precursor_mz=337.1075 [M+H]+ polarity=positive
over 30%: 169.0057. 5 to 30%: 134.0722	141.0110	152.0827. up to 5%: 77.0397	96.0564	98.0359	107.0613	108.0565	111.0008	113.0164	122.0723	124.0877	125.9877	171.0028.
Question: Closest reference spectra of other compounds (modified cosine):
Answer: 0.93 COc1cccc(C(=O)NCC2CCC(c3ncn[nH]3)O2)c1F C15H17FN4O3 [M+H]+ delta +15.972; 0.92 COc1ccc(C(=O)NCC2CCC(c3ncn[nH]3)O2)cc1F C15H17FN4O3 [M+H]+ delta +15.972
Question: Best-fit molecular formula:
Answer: C15H17ClN4O3
Question: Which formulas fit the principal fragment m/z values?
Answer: 169.0057 C8H6ClO2+; 152.0827 C7H10N3O+; 141.0110 C7H6ClO+
Question: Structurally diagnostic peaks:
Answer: 77.0397 = phenyl
Question: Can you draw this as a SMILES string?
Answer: COc1cc(C(=O)NCC2CCC(c3ncn[nH]3)O2)ccc1Cl
Question: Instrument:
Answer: Bruker timsTOF Pro 2
Question: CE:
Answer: 40 eV
Question: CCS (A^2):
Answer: 182.2
